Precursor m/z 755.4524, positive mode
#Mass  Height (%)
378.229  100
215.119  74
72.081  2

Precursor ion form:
[2M+H]+
Neutral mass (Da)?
377.2216
What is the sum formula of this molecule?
C22H27N5O
Elucidated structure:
CN(C)CCn1cc(C(=O)N2CCN(c3ccccn3)CC2)c2ccccc21
Best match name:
dimethyl(2-{3-[4-(pyridin-2-yl)piperazine-1-carbonyl]-1H-indol-1-yl}ethyl)amine
Instrument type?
Bruker timsTOF Pro 2
Collision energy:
20/40/60 eV combined
Collision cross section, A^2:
272.3
